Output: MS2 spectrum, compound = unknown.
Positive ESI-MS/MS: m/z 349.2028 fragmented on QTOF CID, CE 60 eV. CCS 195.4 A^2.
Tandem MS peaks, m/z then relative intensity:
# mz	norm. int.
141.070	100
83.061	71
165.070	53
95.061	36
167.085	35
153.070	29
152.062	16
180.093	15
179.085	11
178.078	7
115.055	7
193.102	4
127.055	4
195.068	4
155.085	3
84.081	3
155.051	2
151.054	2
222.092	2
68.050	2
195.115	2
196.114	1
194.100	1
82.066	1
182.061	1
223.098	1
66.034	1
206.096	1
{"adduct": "[M+H]+", "formula": "C21H24N4O", "smiles": "Cc1n[nH]cc1CNC(=O)N1CCC(c2cccc3ccccc23)CC1"}
